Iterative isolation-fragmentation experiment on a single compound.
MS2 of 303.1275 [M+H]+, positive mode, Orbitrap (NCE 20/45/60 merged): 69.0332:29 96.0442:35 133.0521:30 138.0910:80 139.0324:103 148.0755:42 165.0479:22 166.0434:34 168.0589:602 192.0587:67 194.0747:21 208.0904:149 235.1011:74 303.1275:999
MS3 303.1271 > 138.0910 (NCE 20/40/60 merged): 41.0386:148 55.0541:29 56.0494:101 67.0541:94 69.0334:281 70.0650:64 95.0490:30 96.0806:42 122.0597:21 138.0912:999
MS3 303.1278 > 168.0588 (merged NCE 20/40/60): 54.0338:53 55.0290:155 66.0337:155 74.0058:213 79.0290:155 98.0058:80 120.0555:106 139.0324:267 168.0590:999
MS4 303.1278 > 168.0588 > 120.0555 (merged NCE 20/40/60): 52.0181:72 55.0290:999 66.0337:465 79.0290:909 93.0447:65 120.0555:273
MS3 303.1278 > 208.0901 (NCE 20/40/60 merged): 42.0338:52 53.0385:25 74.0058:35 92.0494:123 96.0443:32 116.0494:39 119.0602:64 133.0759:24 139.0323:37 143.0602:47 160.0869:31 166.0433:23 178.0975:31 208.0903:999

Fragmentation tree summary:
C15H19N4OS+ -(C7H7N3S)-> C8H12NO+
C15H19N4OS+ -(C8H9NO)-> C7H10N3S+ -(CH4S)-> C6H6N3+
C15H19N4OS+ -(C5H5NO)-> C10H14N3S+
formula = C15H18N4OS
smiles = c1(C)cc(N2CC(COc3cccnc3)C2)nc(SC)n1
